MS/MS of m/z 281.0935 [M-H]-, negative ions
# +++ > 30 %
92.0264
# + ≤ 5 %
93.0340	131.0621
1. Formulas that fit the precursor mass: C16H14N2O3 (+1.2 ppm), C14H19O4P (-4.7 ppm), C10H16F2N2O5 (-6.9 ppm), C8H19ClN6OS (-7.7 ppm), C11H20FO5P (-8.7 ppm); 34 CHNOPSFCl formulas within 10 ppm
2. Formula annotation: C16H14N2O3
3. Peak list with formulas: 92.0264 C6H4O-
4. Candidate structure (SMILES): Cc1cccn2cc(COC(=O)c3ccc(O)cc3)nc12
5. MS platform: Bruker timsTOF Pro 2
6. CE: 40 eV
7. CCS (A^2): 191.0
